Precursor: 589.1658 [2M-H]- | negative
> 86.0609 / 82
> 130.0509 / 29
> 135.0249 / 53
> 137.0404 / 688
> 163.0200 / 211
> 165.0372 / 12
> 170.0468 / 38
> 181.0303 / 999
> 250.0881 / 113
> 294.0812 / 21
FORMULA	C14H14FNO5
PRECURSOR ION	C28H27F2N2O10-
FRAGMENTS	250.0881 C13H13FNO3-, 163.0200 C9H4FO2-, 137.0404 C8H6FO-
SMILES	O=C(O)C1COCCN1C(=O)C1Cc2cc(F)ccc2O1
INSTRUMENT	Bruker timsTOF Pro 2
COLLISION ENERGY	60 eV
CCS	228.9
